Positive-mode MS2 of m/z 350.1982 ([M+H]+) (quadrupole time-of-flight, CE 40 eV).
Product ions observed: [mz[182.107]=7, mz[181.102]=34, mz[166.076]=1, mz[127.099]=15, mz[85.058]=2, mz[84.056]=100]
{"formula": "C20H23N5O", "smiles": "Cc1cccc(-c2ccc(CNC(=O)N(C)Cc3ncnn3C)cc2)c1"}
